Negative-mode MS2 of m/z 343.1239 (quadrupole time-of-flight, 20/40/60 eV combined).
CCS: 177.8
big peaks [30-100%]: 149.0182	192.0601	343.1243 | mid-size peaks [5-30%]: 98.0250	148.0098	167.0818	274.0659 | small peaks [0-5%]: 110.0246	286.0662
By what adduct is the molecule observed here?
[M-H]-
Formula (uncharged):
C17H20N4O2S
SMILES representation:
O=C(NCCNc1nc2ccccc2s1)C1CC(=O)N(C2CC2)C1
